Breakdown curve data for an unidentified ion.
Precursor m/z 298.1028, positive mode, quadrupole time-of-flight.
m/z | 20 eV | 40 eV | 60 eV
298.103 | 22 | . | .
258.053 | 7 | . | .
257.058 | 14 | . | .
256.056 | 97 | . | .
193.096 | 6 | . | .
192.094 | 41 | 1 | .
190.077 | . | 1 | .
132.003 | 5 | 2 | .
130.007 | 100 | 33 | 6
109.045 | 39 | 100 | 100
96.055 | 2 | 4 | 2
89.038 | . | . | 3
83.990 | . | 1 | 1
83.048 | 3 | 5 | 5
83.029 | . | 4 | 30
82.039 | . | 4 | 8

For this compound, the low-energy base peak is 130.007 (C3H4N3OS+) and the high-energy base peak is 109.045 (C7H6F+).
adduct	[M+H]+
fragments	256.056 C10H11FN3O2S+, 130.007 C3H4N3OS+, 109.045 C7H6F+
formula	C13H16FN3O2S
smiles	CC(C)n1nccc1NS(=O)(=O)Cc1cccc(F)c1
